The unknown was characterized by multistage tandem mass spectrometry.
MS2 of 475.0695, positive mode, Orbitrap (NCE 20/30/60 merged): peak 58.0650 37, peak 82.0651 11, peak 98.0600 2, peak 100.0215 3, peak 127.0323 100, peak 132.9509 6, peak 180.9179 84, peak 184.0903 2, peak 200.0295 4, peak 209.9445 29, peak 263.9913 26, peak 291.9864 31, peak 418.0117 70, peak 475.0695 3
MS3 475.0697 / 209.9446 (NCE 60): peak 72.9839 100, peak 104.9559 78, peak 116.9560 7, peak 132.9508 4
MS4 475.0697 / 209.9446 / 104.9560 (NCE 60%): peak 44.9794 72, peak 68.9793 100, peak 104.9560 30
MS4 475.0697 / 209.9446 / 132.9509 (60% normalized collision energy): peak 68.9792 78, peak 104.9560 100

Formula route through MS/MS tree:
C18H24ClN4O3S3+, minus C13H19N3OS gives C5H5ClNO2S2+
Adduct: [M+H]+
Formula: C18H23ClN4O3S3
Smiles: CCN1CCc2nc(NC(=O)C3CCN(S(=O)(=O)c4ccc(Cl)s4)CC3)sc2C1
